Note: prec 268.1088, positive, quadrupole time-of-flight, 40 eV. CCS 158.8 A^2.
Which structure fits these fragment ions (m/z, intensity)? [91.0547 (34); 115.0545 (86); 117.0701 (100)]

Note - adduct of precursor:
[M+H]+
Monoisotopic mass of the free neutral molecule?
267.1008
Write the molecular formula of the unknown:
C15H13N3O2
Which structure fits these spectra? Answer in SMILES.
Cc1ocnc1-c1noc(C2(c3ccccc3)CC2)n1
